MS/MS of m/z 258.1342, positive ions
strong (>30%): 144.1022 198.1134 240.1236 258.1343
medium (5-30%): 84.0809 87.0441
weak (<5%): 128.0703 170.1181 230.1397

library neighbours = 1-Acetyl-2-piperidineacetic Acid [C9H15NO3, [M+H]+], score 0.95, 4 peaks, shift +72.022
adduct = [M+H]+
candidate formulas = C12H19NO5 (+2.3 ppm), C10H21F2NO2S (+3.2 ppm), C7H20ClN5O3 (+5.7 ppm), C10H16FN5O2 (-7.3 ppm); 11 CHNOPSFCl formulas within 10 ppm
formula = C12H19NO5
precursor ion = C12H20NO5+
neutral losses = H2O (water) to 240.1236, C2H4O2 (acetic acid) to 198.1134
diagnostic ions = 84.0809 = tetrahydropyridinium (piperidine type)
rdbe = 4
groups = carboxylic acid; amide; piperidine
smiles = O=C(O)CC1CCCCN1C(=O)C1COCCO1
name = 2-[1-(1,4-dioxane-2-carbonyl)piperidin-2-yl]acetic acid
instrument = Bruker timsTOF Pro 2
collision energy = 20 eV
ccs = 151.6
